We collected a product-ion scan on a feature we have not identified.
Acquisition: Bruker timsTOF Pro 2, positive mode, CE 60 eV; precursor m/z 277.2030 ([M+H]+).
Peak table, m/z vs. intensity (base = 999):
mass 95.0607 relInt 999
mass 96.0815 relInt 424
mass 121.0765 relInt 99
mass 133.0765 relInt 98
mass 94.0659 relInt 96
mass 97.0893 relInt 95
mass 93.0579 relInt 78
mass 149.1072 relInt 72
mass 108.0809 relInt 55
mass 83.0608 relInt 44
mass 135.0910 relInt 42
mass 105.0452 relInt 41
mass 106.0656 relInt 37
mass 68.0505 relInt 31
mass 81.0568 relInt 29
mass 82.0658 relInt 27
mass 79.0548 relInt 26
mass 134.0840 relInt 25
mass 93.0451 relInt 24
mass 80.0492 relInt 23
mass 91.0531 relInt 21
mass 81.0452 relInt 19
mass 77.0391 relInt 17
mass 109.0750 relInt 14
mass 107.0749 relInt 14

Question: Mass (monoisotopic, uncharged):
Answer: 276.1950
Question: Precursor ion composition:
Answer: C15H25N4O+
Question: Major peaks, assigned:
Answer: 121.0765 C7H9N2+, 96.0815 C6H10N+, 95.0607 C5H7N2+
Question: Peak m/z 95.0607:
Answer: C5H7N2+
Question: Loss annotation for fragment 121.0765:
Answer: C8H16N2O
Question: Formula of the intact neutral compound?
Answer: C15H24N4O
Question: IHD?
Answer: 6
Question: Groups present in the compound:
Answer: amide, tertiary amine, piperidine, pyrazole
Question: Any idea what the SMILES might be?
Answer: CC(C(=O)NC1CC1)N1CCC(c2ccnn2C)CC1
